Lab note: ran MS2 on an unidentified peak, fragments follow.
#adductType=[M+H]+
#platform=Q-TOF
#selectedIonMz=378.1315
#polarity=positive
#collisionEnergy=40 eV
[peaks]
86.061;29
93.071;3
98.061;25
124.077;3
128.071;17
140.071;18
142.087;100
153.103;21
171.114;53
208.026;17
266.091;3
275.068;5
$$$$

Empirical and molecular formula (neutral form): C18H23N3O2S2. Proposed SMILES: Cc1nc(-c2cc3c(s2)CCN(CC(O)CN2CCCC2=O)C3)cs1. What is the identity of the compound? 1-{2-hydroxy-3-[2-(2-methyl-1,3-thiazol-4-yl)-4H,5H,6H,7H-thieno[3,2-c]pyridin-5-yl]propyl}pyrrolidin-2-one.
